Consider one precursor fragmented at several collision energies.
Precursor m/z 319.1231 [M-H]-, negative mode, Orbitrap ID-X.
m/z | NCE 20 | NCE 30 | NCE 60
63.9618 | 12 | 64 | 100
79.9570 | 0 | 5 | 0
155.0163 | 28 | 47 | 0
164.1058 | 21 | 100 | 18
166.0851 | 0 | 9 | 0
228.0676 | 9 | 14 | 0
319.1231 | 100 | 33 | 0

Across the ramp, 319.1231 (C15H19N4O2S-) is the base peak at the low end and 63.9618 (O2S-) at the high end.
Q: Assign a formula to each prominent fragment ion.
228.0676 C8H12N4O2S-; 164.1058 C8H12N4-; 155.0163 C7H7O2S-; 63.9618 O2S-
Formula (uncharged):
C15H20N4O2S
Connectivity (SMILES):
c1cccc(CS(=O)(=O)Nc2c(C)nc(N(C)C)nc2C)c1
